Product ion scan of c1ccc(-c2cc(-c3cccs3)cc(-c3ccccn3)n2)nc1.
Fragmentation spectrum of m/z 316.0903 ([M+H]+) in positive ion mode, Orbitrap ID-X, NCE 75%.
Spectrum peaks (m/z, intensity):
78.033 22 C5H4N+
167.073 30
210.037 26
212.052 59
237.048 30 C14H9N2S+
282.103 33
316.090 100 C19H14N3S+
